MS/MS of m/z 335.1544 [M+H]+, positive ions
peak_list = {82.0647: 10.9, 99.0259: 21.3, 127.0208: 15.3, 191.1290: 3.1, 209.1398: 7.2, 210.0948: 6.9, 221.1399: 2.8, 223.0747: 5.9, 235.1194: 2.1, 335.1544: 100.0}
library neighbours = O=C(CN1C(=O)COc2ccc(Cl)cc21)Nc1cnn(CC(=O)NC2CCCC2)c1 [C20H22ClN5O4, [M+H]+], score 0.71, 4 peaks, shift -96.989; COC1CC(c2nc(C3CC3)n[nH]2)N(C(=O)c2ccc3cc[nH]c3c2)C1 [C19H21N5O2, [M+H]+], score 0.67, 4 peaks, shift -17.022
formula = C16H22N4O2S
fragments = 210.0948 C11H16NOS+, 209.1398 C10H17N4O+, 127.0208 C6H7OS+, 99.0259 C5H7S+, 82.0647 C5H8N+
smiles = O=C(N1CCC(n2nc(C3CC3)[nH]c2=O)CC1)C12CSC(C1)C2
instrument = Orbitrap ID-X
collision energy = NCE 20%
